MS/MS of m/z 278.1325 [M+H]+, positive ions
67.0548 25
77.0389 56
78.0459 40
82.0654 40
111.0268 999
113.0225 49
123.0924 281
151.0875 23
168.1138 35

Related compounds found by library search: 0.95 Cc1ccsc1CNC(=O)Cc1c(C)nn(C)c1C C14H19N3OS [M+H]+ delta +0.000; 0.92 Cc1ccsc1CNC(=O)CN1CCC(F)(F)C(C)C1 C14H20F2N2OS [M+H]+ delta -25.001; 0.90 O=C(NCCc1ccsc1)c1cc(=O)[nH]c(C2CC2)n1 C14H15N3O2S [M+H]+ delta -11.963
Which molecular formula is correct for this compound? C14H19N3OS
Groups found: amide; thiophene; pyrazole
Structural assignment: c1(C)ccc(CNC(=O)Cc2c(C)nn(C)c2C)s1
Instrument: Bruker timsTOF Pro 2
Which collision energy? 40 eV
Collision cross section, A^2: 170.7
